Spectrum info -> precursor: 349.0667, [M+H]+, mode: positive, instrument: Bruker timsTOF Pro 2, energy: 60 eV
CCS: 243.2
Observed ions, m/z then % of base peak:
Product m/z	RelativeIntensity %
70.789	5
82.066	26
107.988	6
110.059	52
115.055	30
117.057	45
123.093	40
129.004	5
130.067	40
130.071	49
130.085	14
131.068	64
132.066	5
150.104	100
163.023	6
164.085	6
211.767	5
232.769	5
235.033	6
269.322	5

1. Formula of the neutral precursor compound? C13H14F2N2O5S
2. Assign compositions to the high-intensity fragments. 117.057 C8H7N+
3. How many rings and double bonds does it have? 7
4. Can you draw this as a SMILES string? O=C1OCCN1c1ccc(S(=O)(=O)N2CC(OC(F)F)C2)cc1
